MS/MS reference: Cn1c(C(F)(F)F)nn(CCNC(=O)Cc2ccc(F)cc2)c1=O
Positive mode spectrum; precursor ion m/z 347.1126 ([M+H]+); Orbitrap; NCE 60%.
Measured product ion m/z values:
strong (>30%): 109.0446 194.0535
medium (5-30%): 137.0320 42.0338 44.0494
weak (<5%): 211.0802 180.0820 155.0425
